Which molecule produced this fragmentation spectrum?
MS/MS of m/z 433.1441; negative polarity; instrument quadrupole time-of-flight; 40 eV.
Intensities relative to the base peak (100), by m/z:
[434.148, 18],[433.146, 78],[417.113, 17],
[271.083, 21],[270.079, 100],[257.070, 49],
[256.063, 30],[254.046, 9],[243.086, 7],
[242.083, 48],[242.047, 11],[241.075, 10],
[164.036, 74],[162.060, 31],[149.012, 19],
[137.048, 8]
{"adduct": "[M-H]-", "neutral_mass": "434.1512", "precursor_ion": "C21H25N2O6S-", "fragments": "270.079 C15H12NO4-, 242.083 C14H12NO3-, 164.036 C8H6NO3-", "formula": "C21H26N2O6S", "rdbe": "10", "groups": "amide, phenol, methoxy, sulfonamide, benzene ring, piperidine", "smiles": "COc1cc(O)cc(NC(=O)c2ccc(OC)c(S(=O)(=O)N3CCCCC3C)c2)c1"}
